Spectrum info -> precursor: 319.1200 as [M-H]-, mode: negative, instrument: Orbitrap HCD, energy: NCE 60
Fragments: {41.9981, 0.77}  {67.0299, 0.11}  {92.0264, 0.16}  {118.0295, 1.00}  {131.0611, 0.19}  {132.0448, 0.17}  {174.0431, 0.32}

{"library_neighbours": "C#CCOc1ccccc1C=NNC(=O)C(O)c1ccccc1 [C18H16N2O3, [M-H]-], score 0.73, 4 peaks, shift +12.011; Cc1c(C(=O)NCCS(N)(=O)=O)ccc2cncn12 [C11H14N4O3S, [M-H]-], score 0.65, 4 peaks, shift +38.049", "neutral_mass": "320.1273", "candidate_formulas": "C18H16N4O2 (-0.2 ppm), C10H20N6O4S (+1.9 ppm), C8H22F2N6OS2 (+2.6 ppm), C11H22F2O8 (-3.1 ppm), C7H19ClF2N8O2 (-4.6 ppm); 27 CHNOPSFCl formulas within 5 ppm", "formula": "C18H16N4O2", "smiles": "Cn1c(CNC(=O)Cc2noc3ccccc23)nc2ccccc21"}
